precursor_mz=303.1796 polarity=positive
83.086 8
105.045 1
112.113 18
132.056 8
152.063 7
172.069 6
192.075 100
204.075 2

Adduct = [M+H]+
Candidate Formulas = C14H21F3N4 (+1.6 ppm), C16H27FO2S (+2.5 ppm), C13H26ClF3N2 (-4.4 ppm); 19 CHNOPSFCl formulas within 10 ppm
Formula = C14H21F3N4
Fragments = 192.075 C7H9F3N3+, 152.063 C7H7FN3+, 132.056 C7H6N3+, 112.113 C7H14N+, 83.086 C6H11+
Smiles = C1CCCC(NCc2nnc3n2CCCC3C(F)(F)F)C1
Instrument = Bruker timsTOF Pro 2
Collision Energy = 40 eV
Ccs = 169.3
